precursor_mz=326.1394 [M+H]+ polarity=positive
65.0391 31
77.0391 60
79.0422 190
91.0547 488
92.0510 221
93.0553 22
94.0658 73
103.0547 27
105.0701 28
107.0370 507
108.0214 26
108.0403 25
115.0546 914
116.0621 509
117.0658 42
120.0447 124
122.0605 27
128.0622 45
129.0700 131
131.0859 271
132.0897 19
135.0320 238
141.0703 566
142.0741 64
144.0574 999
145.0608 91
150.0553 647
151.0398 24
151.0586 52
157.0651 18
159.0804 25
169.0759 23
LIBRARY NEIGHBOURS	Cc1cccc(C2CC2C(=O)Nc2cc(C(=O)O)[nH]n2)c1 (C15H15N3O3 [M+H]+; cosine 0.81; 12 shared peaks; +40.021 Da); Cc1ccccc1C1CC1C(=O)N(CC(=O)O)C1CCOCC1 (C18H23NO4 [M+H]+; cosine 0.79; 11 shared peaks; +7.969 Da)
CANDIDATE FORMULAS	C12H16F5N5 (-1.4 ppm), C19H19NO4 (+2.2 ppm), C14H19F4NO3 (+6.2 ppm); 44 CHNOPSFCl formulas within 10 ppm
FORMULA	C19H19NO4
FRAGMENTS	150.0553 C8H8NO2+; 144.0574 C10H8O+; 141.0703 C11H9+; 131.0859 C10H11+; 116.0621 C9H8+; 115.0546 C9H7+; 107.0370 C6H5NO+; 91.0547 C7H7+
RDBE	11
SMILES	COc1cc(NC(=O)C2CC2c2cccc(C)c2)ccc1C(=O)O
INSTRUMENT	Bruker timsTOF Pro 2
COLLISION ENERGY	60 eV
CCS	190.3
